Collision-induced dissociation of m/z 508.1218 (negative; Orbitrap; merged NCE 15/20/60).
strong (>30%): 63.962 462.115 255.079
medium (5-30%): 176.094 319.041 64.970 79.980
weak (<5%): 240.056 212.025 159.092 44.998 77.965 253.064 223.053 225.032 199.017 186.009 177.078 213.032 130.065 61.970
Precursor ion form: [M+HCOO]-. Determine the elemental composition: C21H25N3O5S2. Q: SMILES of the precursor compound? COc1ccc(N2CCCCS2(=O)=O)cc1S(=O)(=O)NCCc1c[nH]c2ccccc12.
